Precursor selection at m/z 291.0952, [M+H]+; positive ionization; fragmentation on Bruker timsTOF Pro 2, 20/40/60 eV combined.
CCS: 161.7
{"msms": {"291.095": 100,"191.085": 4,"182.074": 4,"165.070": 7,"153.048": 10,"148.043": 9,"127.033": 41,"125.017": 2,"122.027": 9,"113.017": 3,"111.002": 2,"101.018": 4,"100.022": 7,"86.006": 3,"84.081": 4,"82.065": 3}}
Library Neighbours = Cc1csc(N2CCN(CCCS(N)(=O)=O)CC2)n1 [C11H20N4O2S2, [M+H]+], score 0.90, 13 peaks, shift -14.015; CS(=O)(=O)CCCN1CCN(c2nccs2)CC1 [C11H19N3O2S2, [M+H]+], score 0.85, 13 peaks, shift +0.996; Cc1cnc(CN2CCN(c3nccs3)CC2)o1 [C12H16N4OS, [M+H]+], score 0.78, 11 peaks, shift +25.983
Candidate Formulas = C18H14N2S (+0.5 ppm), C8H12F2N8S (+1.9 ppm), C10H18N4O2S2 (+2.8 ppm); 43 CHNOPSFCl formulas within 10 ppm
Formula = C10H18N4O2S2
Groups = tertiary amine, sulfonamide, piperazine, thiazole
Smiles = NS(=O)(=O)CCCN1CCN(c2nccs2)CC1
